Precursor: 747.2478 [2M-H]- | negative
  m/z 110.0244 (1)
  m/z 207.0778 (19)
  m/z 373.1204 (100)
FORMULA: C19H19FN2O5
PRECURSOR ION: C38H37F2N4O10-
RDBE: 11
GROUPS: carboxylic acid, amide, lactam, benzene ring, furan, aryl fluoride
SMILES: O=C(O)CC(NC(=O)C1CC(=O)N(Cc2ccco2)C1)c1ccc(F)cc1
NAME: 3-(4-fluorophenyl)-3-({1-[(furan-2-yl)methyl]-5-oxopyrrolidin-3-yl}formamido)propanoic acid
INSTRUMENT: Bruker timsTOF Pro 2
COLLISION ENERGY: 40 eV
CCS: 262.1
